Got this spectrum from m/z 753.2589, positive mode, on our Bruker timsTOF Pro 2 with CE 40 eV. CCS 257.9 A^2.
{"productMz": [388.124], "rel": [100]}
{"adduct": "[2M+Na]+", "formula": "C18H18F3N3O2"}
